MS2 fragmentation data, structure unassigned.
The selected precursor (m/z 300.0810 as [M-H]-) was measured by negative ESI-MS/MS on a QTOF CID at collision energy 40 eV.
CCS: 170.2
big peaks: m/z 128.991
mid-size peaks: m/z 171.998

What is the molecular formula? C14H17ClFNO3
Best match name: 2-{[(5-chloro-2-fluorophenyl)formamido]methyl}-2-ethylbutanoic acid
Putative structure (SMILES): CCC(CC)(CNC(=O)c1cc(Cl)ccc1F)C(=O)O
